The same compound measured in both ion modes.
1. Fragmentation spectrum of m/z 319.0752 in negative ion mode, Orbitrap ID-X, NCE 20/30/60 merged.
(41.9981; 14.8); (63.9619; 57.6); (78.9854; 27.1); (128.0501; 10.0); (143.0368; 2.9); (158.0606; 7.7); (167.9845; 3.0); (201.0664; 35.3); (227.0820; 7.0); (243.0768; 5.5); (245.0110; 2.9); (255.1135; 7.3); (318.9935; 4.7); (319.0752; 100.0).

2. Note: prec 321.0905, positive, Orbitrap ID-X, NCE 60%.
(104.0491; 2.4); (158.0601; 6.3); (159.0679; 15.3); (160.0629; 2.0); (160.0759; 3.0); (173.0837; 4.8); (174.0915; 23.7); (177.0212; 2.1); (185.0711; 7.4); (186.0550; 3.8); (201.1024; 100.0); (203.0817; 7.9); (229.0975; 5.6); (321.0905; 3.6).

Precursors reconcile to 320.0825 from 319.0752 as [M-H]-; 320.0832 from 321.0905 as [M+H]+.
Q: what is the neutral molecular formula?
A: C15H16N2O4S
Q: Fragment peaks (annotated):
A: from the [M-H]- precursor, 201.0664 C11H9N2O2-, 128.0501 C9H6N-, 78.9854 CH3O2S-, 63.9619 O2S-, 41.9981 CNO-
Q: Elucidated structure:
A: COc1ccc2nccc(C(=O)NC3CCS(=O)(=O)C3)c2c1
